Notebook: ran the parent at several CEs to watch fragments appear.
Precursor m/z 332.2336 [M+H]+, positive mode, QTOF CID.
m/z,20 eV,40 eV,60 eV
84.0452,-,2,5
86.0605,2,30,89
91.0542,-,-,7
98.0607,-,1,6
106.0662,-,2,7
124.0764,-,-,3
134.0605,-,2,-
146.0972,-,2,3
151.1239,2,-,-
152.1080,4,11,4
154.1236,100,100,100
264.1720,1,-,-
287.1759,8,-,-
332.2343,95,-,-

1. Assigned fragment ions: 154.1236 C9H16NO+, 152.1080 C9H14NO+, 86.0605 C4H8NO+
2. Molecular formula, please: C19H29N3O2
3. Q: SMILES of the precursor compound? CN(C)Cc1cccc(NC(=O)C2COCCN2CC2CCC2)c1
